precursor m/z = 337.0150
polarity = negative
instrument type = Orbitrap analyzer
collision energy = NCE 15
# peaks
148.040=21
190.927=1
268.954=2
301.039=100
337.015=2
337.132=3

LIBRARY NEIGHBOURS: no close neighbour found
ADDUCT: [M+Cl]-
CANDIDATE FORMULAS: C15H11ClN2O3 (-0.7 ppm), C12H14O7S (-1.4 ppm), C7H13Cl2FN6O2 (-1.7 ppm), C9H12F2O9 (+2.2 ppm), C10H11ClF4N2O2 (+3.6 ppm); 29 CHNOPSFCl formulas within 5 ppm
FORMULA: C15H11ClN2O3
PRECURSOR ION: C15H11Cl2N2O3-
FRAGMENTS: 301.039 C15H10ClN2O3-, 148.040 C8H6NO2-
NEUTRAL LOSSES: ClH (hydrogen chloride) to 301.039
RDBE: 11
CLASS: Organoheterocyclic compounds > Benzoxazoles
SMILES: c1ccc2oc(=O)n(CC(=O)Nc3ccc(Cl)cc3)c2c1
NAME: N-(4-Chloro-phenyl)-2-(2-oxo-benzooxazol-3-yl)-acetamide
